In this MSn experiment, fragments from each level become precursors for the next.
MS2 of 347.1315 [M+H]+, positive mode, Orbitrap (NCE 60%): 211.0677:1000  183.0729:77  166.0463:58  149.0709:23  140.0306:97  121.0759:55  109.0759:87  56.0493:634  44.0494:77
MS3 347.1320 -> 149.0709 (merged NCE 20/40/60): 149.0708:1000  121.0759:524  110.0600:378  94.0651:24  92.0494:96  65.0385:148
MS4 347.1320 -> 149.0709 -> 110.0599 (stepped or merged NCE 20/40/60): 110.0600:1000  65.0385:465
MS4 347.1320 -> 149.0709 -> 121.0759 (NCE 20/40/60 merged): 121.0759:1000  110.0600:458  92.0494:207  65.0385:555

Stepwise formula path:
C17H17F2N4O2+ -(C9H8F2N2O)-> C8H9N2O+ -(C2HN)-> C6H8NO+
C17H17F2N4O2+ -(C9H8F2N2O)-> C8H9N2O+ -(CO)-> C7H9N2+
Proposed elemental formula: C17H16F2N4O2. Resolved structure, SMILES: Cc1ccnc(NC(=O)CN2CCN(c3ccc(F)c(F)c3)C2=O)c1.
